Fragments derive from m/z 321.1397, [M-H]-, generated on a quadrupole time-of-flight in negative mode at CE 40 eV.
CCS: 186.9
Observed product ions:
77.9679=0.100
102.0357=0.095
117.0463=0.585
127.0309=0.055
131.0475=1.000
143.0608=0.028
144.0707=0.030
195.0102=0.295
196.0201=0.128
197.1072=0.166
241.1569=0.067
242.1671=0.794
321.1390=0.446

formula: C15H22N4O2S
name: 3-cyano-4-{[3-(dimethylamino)cyclohexyl]amino}benzene-1-sulfonamide
smiles: CN(C)C1CCCC(Nc2ccc(S(N)(=O)=O)cc2C#N)C1
